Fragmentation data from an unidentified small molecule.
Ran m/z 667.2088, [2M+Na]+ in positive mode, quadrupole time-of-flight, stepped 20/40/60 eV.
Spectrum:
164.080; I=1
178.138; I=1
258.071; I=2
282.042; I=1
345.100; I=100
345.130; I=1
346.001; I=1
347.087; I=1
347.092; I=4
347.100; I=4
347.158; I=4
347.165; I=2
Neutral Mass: 322.1100
Precursor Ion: C28H36N8NaO6S2+
Formula: C14H18N4O3S
Rdbe: 8
Groups: amide; methoxy; thiophene; pyrazole
Smiles: COCCn1ccc(NC(=O)C(C)NC(=O)c2cccs2)n1
Name: N-[1-(2-methoxyethyl)-1H-pyrazol-3-yl]-2-[(thiophen-2-yl)formamido]propanamide
